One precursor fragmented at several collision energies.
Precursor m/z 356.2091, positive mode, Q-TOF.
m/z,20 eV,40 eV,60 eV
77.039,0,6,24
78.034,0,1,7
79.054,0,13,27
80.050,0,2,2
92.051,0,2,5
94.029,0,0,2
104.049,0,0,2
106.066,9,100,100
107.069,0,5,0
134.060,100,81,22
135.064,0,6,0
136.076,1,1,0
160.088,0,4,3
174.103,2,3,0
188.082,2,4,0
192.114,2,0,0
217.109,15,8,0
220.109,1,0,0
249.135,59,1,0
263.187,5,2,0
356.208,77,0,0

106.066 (C7H8N+) becomes the base peak at high energy, while 134.060 (C8H8NO+) holds that role at low energy.
ADDUCT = [M+H]+
FORMULA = C19H25N5O2
SMILES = c1ccc(C(=O)N2CC(c3nc(COC)n[nH]3)C(C3CC3)C2)n1C1CC1
